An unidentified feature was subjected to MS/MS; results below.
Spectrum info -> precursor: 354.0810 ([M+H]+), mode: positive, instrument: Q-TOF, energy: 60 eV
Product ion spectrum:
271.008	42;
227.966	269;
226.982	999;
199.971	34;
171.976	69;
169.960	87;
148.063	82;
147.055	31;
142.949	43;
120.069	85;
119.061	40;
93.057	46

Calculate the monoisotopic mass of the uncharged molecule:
353.0739
Can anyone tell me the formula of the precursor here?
C15H21BrN3O2+
Formula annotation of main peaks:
227.966 C8H7BrNO2+, 226.982 C8H8BrN2O+, 169.960 C6H5BrN+
The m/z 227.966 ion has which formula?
C8H7BrNO2+
Product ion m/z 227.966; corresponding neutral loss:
C7H14N2
Which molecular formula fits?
C15H20BrN3O2
double_bond_equivalents:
7
Annotated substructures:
amide; tertiary amine; pyridine; aryl bromide
Structure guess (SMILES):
Cc1c(Br)cc(C(=O)NCCN2CC=CCC2)c(=O)n1C
